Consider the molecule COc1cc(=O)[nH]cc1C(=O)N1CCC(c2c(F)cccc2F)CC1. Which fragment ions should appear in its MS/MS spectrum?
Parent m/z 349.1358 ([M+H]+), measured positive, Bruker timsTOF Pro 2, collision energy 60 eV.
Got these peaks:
│ peak_mz │ norm. int. │
│ 127.036 │ 100 │
│ 152.035 │ 58 │
│ 125.023 │ 31 │
│ 92.997 │ 29 │
│ 153.051 │ 25 │
│ 94.029 │ 21 │
│ 108.044 │ 21 │
│ 136.040 │ 20 │
